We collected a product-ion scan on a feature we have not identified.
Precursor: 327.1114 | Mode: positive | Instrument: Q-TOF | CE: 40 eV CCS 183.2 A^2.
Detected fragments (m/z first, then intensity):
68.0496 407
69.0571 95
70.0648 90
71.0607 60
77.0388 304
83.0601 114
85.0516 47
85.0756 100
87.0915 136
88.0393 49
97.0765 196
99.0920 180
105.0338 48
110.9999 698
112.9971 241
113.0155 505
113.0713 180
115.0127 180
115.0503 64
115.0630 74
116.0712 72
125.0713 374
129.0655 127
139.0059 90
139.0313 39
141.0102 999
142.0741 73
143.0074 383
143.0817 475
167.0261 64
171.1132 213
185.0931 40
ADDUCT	[M+H]+
FORMULA	C15H19ClN2O4
NAME	ethyl 4-[2-(4-chlorophenoxy)acetyl]piperazine-1-carboxylate
SMILES	CCOC(=O)N1CCN(C(=O)COc2ccc(Cl)cc2)CC1
